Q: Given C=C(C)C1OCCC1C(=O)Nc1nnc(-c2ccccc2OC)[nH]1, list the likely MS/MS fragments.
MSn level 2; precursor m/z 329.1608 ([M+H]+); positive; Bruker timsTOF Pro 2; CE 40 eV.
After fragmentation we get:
peak 217.0723 100; peak 202.0488 73; peak 191.0930 30; peak 84.0199 10; peak 176.0697 10; peak 241.1090 7; peak 139.0759 4; peak 174.0542 3
